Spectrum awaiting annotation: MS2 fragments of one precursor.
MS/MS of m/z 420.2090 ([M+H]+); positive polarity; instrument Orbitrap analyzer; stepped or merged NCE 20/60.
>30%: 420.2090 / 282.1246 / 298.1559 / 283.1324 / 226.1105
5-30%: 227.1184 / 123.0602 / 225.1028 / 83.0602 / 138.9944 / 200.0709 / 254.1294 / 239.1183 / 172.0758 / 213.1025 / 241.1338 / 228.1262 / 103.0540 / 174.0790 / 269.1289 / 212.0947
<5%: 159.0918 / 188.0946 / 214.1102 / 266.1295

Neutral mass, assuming [M+H]+: 420.2090 - 1.0073 = 419.2017 Da.
Elemental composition C25H26FN3O2 (+2.0 ppm, RDBE 14), picked from 55 formulas within 5 ppm.
With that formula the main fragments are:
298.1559 C17H20N3O2+, loss of C8H7F
283.1324 C16H17N3O2+, loss of C9H10F
282.1246 C16H16N3O2+, loss of C9H11F
227.1184 C14H15N2O+, loss of C11H12FNO
226.1105 C14H14N2O+, loss of C11H13FNO
Formula C25H26FN3O2 - structure COc1cc(C=C2CCCN(C(C)c3ccc(F)cc3)C2=O)ccc1-n1cnc(C)c1.
